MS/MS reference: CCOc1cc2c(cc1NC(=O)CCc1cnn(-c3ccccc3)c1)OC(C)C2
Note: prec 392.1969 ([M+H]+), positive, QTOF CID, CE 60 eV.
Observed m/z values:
strong (>30%): 157.077 [C10H9N2+] 164.071 [C9H10NO2+] 165.079 [C9H11NO2+]
medium (5-30%): 77.039 [C6H5+] 104.050 [C7H6N+] 117.058 [C8H7N+] 128.050 [C9H6N+] 130.066 [C9H8N+] 138.056 145.076 [C9H9N2+] 147.044 [C9H7O2+] 148.076 [C9H10NO+] 149.060 [C9H9O2+] 150.057 [C8H8NO2+] 156.069 [C10H8N2+] 199.087 [C12H11N2O+]
